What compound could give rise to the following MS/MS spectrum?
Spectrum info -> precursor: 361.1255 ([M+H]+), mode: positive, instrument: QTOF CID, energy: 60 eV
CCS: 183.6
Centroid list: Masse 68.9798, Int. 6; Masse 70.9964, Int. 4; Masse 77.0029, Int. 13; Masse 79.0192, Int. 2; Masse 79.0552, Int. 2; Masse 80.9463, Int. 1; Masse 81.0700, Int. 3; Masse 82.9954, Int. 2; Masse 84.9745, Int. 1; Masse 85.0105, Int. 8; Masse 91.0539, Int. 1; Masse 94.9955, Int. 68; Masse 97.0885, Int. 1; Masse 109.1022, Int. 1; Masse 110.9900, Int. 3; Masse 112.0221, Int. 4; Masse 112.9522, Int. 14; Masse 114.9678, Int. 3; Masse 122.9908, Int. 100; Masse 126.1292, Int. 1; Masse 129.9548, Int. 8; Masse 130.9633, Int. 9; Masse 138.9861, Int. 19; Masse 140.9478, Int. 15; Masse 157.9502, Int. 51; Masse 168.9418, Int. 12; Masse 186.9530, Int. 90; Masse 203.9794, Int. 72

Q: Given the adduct [M+H]+, what is the neutral mass? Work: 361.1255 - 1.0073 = 360.1182 Da.
Within 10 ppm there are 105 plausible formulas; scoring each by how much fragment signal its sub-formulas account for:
C13H24ClF2N2O3P +0.3 ppm, 74%
C14H22FN4O2PS -0.8 ppm, 74%
C15H22ClFN4OS -1.3 ppm, 80%
C15H24N2O4S2 +1.3 ppm, 100%
m/z 157.9502 is explained by C15H24N2O4S2 as C5H2O2S2+; no subformula of C15H22ClFN4OS matches it.
C15H24N2O4S2 is favoured by the fragmentation data (+1.3 ppm; RDBE 5).
Product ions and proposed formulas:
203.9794 C6H6NO3S2+, loss of C9H19NO
186.9530 C6H3O3S2+, loss of C9H22N2O
168.9418 C6HO2S2+, loss of C9H24N2O2
157.9502 C5H2O2S2+, loss of C10H23N2O2
140.9478 C5HOS2+, loss of C10H24N2O3
130.9633 C4H3OS2+, loss of C11H22N2O3
122.9908 C6H3OS+, loss of C9H22N2O3S
112.9522 C4HS2+, loss of C11H24N2O4
94.9955 C5H3S+, loss of C10H22N2O4S
Possible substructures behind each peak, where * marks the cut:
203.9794 *C(=O)c1sc(S(N)(=O)=O)cc1C
186.9530 *C(=O)c1sc(S(*)(=O)=O)cc1C
157.9502 *c1sc(S(*)(=O)=O)cc1C
122.9908 *C(=O)c1sc(*)cc1C
The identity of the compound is CCCC1(COC)CCCN1C(=O)c1sc(S(N)(=O)=O)cc1C, formula C15H24N2O4S2.
